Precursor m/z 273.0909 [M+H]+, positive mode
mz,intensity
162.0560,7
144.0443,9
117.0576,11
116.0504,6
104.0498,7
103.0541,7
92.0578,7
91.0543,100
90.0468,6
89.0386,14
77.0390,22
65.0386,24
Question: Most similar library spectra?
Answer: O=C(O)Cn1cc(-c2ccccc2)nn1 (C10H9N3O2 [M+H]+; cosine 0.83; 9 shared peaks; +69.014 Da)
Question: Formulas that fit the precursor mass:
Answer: C11H16N2O4S (+2.0 ppm), C8H14F2N2O6 (+6.0 ppm), C10H19F2O2PS (+9.1 ppm); 38 CHNOPSFCl formulas within 10 ppm
Question: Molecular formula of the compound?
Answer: C11H16N2O4S
Question: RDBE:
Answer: 5
Question: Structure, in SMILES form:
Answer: CNS(=O)(=O)c1cccc(CNC(=O)COC)c1
Question: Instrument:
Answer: Bruker timsTOF Pro 2
Question: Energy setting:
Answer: 60 eV
Question: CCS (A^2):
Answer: 161.1
